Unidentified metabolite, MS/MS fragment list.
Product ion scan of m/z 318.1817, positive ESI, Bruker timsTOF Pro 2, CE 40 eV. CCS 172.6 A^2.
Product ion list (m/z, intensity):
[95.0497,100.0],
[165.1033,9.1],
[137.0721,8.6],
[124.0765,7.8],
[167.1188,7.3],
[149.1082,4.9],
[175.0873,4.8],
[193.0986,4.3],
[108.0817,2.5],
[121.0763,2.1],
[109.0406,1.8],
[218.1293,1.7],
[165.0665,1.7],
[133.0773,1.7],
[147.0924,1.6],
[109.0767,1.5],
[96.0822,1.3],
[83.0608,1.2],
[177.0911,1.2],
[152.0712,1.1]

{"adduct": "[M+H]+", "formula": "C17H23N3O3", "smiles": "Cc1ccc(CN(C)C(=O)C2CCCOC2c2ccnn2C)o1"}
